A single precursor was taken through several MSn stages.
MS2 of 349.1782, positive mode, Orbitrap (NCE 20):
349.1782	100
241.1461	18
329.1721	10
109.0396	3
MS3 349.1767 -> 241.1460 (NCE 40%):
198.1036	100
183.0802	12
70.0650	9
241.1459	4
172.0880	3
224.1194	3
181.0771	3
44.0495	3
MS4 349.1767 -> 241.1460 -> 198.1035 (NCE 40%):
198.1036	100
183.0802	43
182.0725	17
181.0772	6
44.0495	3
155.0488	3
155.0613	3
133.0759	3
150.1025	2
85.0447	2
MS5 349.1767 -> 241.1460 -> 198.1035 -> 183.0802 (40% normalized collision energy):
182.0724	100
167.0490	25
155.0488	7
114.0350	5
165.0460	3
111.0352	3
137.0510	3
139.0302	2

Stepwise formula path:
C16H22FN6O2+ -(C5H4N2O)-> C11H18FN4O+ -(C2H5N)-> C9H13FN3O+ -(CH3)-> C8H10FN3O+
- So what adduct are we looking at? [M+H]+
- Which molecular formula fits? C16H21FN6O2
- Deduced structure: CC(C)c1nc(N2CCN(C(=O)Cn3cccn3)CC2)[nH]c(=O)c1F
